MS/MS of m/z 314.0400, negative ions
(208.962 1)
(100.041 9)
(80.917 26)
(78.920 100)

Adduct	[M-H]-
Formula	C13H18BrNO3
Name	2-(4-bromo-2-methylphenyl)-N-(1,3-dihydroxy-2-methylpropan-2-yl)acetamide
Smiles	C(C)(CO)(CO)NC(=O)Cc1ccc(Br)cc1C
Instrument	Bruker timsTOF Pro 2
Collision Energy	40 eV
Ccs	165.9
